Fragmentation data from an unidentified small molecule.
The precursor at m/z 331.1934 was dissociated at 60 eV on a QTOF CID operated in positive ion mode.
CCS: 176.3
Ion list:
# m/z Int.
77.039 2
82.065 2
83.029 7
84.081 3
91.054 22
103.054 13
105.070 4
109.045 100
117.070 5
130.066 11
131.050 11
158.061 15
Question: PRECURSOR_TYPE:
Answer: [M+H]+
Question: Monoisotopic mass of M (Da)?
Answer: 330.1856
Question: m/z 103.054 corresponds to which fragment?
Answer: C8H7+
Question: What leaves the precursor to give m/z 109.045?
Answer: C11H18N4O
Question: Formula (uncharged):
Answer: C18H23FN4O
Question: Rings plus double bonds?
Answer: 9
Question: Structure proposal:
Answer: Fc1ccc(CN2CCCN(Cc3nc(C4CC4)no3)CC2)cc1
Question: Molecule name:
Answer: 1-[(3-cyclopropyl-1,2,4-oxadiazol-5-yl)methyl]-4-[(4-fluorophenyl)methyl]-1,4-diazepane
